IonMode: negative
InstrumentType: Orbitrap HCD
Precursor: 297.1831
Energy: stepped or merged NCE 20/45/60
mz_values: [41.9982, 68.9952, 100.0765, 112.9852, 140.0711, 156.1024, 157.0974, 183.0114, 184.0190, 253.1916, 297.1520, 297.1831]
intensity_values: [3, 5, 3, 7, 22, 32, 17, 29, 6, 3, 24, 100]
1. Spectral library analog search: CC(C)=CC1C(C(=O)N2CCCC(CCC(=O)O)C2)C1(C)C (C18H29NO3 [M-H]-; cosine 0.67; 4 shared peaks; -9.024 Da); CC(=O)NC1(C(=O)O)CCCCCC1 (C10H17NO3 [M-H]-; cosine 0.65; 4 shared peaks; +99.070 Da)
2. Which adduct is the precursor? [M-H]-
3. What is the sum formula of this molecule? C15H26N2O4
4. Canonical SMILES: CC(C)(C)C(=O)NCC(=O)N1CCC(CCC(=O)O)CC1
